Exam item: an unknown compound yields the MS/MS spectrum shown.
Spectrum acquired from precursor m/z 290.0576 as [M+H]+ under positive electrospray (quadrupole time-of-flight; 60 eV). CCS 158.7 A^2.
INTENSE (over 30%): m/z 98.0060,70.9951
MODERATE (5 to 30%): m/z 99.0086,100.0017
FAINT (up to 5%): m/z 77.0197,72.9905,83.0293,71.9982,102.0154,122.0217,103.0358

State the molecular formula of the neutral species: C11H10F3N3OS
Molecular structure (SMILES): FC(F)(F)C1(c2noc(Cc3cscn3)n2)CCC1
